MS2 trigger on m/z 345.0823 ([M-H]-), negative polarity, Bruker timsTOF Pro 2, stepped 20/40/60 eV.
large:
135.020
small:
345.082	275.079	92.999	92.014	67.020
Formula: C13H13F3N4O4
Smiles: FC(F)(F)C(=O)NC(C)(C)C(=O)NCc1noc(-c2ccco2)n1
